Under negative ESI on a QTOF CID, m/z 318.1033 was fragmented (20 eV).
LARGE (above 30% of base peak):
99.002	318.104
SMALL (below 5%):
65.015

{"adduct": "[M-H]-", "candidate_formulas": "C15H23Cl2NO2 (0.0 ppm), C14H17N5O2S (+0.9 ppm), C10H20ClF2N3O4 (-1.5 ppm), C13H19ClFN3O3 (+2.1 ppm), C12H22N3O3PS (-4.3 ppm); 53 CHNOPSFCl formulas within 10 ppm", "formula": "C14H17N5O2S", "fragments": "99.002 C3H3N2S-", "smiles": "O=C(NCc1cccnc1N1CCOCC1)Nc1nccs1"}
